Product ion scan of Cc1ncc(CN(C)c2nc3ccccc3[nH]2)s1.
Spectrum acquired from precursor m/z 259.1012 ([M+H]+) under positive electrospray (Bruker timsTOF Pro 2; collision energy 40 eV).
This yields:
m/z, intensità, assegnazione
160.0872, 7, C9H10N3+
148.0873, 25, C8H10N3+
146.0719, 12, C8H8N3+
133.0639, 13, C7H7N3+
119.0608, 10, C7H7N2+
118.0528, 6, C7H6N2+
112.0219, 100, C5H6NS+
70.9956, 18, 
CCS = 158.9
